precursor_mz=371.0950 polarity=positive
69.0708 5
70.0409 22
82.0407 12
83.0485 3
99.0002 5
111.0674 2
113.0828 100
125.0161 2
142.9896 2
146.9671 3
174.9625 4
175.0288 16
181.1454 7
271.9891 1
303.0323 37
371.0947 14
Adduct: [M+H]+
Formula: C15H19ClN4O3S
Precursor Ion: C15H20ClN4O3S+
Fragments: 303.0323 C10H12ClN4O3S+, 113.0828 C4H9N4+, 70.0409 C2H4N3+
Smiles: CN(Cc1nnc[nH]1)S(=O)(=O)c1cc(Cl)ccc1OCCC1CC1
Name: 5-chloro-2-(2-cyclopropylethoxy)-N-methyl-N-[(4H-1,2,4-triazol-3-yl)methyl]benzene-1-sulfonamide
Instrument: Bruker timsTOF Pro 2
Collision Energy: 20/40/60 eV combined
